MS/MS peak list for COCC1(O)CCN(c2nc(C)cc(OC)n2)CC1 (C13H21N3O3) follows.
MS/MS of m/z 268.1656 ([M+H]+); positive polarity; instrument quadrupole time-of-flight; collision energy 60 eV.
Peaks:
  77.039   17 = C6H5+
  80.050   9 = C5H6N+
  83.024   25
  84.044   10
  93.045   23 = C5H5N2+
  94.066   15 = C6H8N+
  95.061   7 = C5H7N2+
  96.045   13 = C5H6NO+
  107.061   19 = C6H7N2+
  119.061   11 = C7H7N2+
  121.076   10
  123.056   100 = C6H7N2O+
  124.063   19 = C6H8N2O+
  138.067   12 = C6H8N3O+
  152.083   28 = C7H10N3O+
  174.104   8 = C10H12N3+
  188.083   9 = C10H10N3O+
  202.098   16 = C11H12N3O+
  204.113   9 = C11H14N3O+
  206.129   12 = C11H16N3O+
CCS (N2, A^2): 162.8
